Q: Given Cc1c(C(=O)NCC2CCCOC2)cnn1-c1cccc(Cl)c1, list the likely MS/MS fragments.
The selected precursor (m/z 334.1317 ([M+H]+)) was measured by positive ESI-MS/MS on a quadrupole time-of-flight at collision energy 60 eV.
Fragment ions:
M/Z	int
219.0324	100
184.0640	22
164.0269	26
156.0683	30
155.0611	29
152.0266	44
150.0113	27
111.0001	40
